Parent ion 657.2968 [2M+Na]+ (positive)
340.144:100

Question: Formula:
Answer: C17H20FN3O2
Question: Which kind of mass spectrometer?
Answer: Bruker timsTOF Pro 2
Question: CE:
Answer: 20 eV
Question: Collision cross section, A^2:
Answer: 238.9
